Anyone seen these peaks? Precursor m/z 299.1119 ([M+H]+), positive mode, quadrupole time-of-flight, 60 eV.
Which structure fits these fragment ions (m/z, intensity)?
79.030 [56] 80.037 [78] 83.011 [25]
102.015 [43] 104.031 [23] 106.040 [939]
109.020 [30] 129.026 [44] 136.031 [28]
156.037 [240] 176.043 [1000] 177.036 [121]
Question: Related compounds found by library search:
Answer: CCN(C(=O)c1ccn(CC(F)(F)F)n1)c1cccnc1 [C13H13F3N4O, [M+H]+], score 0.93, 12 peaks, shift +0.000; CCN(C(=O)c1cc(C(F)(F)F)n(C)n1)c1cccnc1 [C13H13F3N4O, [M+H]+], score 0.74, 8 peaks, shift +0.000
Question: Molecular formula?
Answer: C13H13F3N4O
Question: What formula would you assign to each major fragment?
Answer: 176.043 C6H5F3N3+, 106.040 C5H4N3+, 80.037 C4H4N2+
Question: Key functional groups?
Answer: amide; pyridine; pyrazole; trifluoromethyl
Question: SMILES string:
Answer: CCN(C(=O)c1ccn(CC(F)(F)F)n1)c1ccncc1
